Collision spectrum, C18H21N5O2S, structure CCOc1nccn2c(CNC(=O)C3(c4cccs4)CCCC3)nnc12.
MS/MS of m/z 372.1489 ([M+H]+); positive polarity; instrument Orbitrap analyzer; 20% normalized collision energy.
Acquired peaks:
Ion m/z|Relative intensity %
151.058|44
166.072|4
177.077|7
194.104|100
372.148|92
